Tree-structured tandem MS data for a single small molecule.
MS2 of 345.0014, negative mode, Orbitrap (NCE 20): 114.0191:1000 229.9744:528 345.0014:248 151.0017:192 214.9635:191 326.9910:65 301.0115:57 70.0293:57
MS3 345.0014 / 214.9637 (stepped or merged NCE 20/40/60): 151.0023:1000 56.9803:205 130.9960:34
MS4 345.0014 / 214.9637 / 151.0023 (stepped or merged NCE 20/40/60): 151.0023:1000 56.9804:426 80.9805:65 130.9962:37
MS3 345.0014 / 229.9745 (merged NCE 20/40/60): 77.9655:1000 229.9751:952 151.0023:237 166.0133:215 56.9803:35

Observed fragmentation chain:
C12H10FN2O5S2-, minus C4H6N2O3 gives C8H4FO2S2-, minus O2S gives C8H4FS-
1. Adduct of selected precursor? [M-H]-
2. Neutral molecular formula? C12H11FN2O5S2
3. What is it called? (2S)-3-carbamoyl-2-(5-fluoro-1-benzothiophene-2-sulfonamido)propanoic acid
4. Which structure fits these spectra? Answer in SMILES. NC(=O)CC(NS(=O)(=O)c1cc2cc(F)ccc2s1)C(=O)O
